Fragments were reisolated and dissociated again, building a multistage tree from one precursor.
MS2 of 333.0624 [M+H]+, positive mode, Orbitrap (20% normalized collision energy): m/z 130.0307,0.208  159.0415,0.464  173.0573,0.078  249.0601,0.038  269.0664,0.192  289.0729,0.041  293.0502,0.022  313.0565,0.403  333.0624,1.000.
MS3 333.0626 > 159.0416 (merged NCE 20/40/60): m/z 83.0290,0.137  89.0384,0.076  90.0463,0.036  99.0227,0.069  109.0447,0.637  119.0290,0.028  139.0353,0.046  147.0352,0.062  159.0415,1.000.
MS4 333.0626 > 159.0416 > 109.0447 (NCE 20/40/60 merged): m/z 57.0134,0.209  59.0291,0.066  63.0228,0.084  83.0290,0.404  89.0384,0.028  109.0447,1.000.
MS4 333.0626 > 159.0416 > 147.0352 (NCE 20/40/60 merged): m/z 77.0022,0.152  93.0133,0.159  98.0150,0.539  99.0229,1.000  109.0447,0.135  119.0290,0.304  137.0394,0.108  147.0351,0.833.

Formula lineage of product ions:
C12H12F3N4O2S+ -(C4H6N4O2S)-> C8H6F3+ -(CF2)-> C7H6F+
1. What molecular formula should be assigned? C12H11F3N4O2S
2. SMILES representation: COC(=O)Nc1nc(SCc2cccc(C(F)(F)F)c2)n[nH]1
3. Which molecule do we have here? methyl 5-{[3-(trifluoromethyl)benzyl]sulfanyl}-4H-1,2,4-triazol-3-ylcarbamate
